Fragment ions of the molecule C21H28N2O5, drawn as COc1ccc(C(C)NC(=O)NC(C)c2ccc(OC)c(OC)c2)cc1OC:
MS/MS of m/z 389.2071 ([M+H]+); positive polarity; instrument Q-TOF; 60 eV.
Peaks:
- high [>30%]: 165.0919 [C10H13O2+], 150.0683 [C9H10O2+], 135.0447 [C8H7O2+], 134.0731 [C9H10O+], 133.0653 [C9H9O+], 121.0652 [C8H9O+], 105.0703 [C8H9+]
- mid [5-30%]: 103.0546 [C8H7+]
Ion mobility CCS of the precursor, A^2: 193.4
